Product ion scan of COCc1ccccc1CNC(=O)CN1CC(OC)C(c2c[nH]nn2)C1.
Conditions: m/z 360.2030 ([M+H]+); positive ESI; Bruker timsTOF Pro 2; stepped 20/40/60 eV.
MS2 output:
80.0503  0.05 [C5H6N+] / 86.0606  0.03 [C4H8NO+] / 92.0502  0.04 [C6H6N+]
94.0660  0.06 [C6H8N+] / 105.0708  0.13 [C8H9+] / 107.0610  0.03 [C6H7N2+]
108.0688  0.04 [C6H8N2+] / 112.0765  0.04 [C6H10NO+] / 118.0661  0.04 [C8H8N+]
121.0769  0.10 [C7H9N2+] / 124.0768  0.03 [C7H10NO+] / 149.0825  0.08 [C7H9N4+]
179.0914  0.03 / 180.0826  0.04 / 181.1094  1.00 [C8H13N4O+]
300.1799  0.04 / 315.1714  0.03 / 328.1775  0.21 [C17H22N5O2+]
332.1981  0.03 / 360.2040  0.92 [C18H26N5O3+]
Ion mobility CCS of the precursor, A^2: 190.4
